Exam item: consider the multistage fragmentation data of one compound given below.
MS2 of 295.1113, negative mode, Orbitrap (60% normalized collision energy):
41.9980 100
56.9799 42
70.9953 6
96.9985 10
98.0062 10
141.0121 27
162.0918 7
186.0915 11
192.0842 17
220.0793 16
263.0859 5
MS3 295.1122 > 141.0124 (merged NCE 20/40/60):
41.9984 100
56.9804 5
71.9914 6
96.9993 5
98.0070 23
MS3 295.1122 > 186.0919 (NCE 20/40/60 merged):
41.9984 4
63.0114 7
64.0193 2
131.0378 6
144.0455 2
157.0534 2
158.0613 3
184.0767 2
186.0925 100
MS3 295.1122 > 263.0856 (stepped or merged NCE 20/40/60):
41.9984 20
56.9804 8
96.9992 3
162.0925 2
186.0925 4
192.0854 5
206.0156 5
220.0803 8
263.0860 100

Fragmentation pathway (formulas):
C14H19N2O3S- -(C9H14O2)-> C5H5N2OS-
C14H19N2O3S- -(CH4O)-> C13H15N2O2S-
Adduct: [M-H]-
Formula: C14H20N2O3S
Smiles: COC1(C(=O)Nc2csc(C(N)=O)c2)CCCCCC1
